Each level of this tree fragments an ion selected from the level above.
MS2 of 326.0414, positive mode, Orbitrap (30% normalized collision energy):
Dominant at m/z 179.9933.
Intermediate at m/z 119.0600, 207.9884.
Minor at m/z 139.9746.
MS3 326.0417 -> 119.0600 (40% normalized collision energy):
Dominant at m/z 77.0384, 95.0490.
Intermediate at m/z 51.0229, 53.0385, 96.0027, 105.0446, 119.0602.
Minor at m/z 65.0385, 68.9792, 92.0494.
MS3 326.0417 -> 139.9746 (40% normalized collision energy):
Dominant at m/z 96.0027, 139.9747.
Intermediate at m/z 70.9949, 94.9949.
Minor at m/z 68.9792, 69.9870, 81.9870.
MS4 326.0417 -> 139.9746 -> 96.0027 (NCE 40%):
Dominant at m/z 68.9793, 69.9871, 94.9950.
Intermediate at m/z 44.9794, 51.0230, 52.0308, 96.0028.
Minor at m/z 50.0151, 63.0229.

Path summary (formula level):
C16H12N3OS2+ -(C9H5NOS2)-> C7H7N2+
1. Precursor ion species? [M+H]+
2. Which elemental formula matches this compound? C16H11N3OS2
3. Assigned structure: c1ccc(-c2noc(Cc3nc(-c4cccs4)cs3)n2)cc1
